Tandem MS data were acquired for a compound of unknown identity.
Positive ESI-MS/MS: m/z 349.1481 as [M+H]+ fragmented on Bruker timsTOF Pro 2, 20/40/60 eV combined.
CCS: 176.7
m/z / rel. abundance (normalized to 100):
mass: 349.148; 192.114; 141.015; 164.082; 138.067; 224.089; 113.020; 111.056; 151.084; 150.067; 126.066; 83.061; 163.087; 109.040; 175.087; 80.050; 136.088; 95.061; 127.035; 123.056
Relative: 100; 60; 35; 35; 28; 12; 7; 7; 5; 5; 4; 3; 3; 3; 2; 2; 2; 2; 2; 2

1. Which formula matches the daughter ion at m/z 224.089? C12H12F2NO+
2. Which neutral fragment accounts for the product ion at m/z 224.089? C5H7N3O
3. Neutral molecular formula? C17H18F2N4O2
4. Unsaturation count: 10
5. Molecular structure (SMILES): Cn1ccnc(N2CCCC(NC(=O)c3cccc(F)c3F)C2)c1=O
